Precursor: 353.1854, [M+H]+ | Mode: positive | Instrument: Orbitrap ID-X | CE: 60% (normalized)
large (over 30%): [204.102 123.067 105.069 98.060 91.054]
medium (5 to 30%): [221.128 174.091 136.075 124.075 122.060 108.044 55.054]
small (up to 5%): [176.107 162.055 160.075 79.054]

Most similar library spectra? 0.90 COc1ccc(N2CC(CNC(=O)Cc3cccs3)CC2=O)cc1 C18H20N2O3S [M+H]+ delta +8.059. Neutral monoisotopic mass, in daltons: 352.1787. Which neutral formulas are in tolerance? C9H24F4N8S (+0.1 ppm), C19H26F2N2S (-1.0 ppm), C21H24N2O3 (-1.6 ppm), C15H29ClN2O5 (+4.6 ppm); 24 CHNOPSFCl formulas within 5 ppm. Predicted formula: C21H24N2O3. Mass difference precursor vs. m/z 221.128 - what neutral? C9H8O. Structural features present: amide; lactam; methoxy; benzene ring. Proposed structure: COc1ccc(N2CC(CNC(=O)CCc3ccccc3)CC2=O)cc1.
